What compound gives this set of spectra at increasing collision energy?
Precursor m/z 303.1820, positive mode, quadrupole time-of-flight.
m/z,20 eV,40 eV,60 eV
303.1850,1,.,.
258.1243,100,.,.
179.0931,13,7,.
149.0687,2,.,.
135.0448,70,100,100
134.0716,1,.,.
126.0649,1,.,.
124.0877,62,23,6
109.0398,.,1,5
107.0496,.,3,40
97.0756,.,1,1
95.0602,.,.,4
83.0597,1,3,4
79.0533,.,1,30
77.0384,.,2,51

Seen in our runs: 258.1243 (C14H16N3O2+) tops the low-energy scan, 135.0448 (C8H7O2+) tops the high-energy scan.
Adduct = [M+H]+
Formula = C16H22N4O2
Smiles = Cc1ccc(C(=O)NCC(c2cnn(C)c2)N(C)C)c(O)c1
